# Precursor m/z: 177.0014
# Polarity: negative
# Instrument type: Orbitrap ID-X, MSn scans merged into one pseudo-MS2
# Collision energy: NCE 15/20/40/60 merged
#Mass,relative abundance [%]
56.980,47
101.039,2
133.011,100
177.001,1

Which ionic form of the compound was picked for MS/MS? [M-H]-. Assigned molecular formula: C9H6O2S. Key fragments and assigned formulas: 133.011 C8H5S-. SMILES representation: O=C(O)c1cc2ccccc2s1.
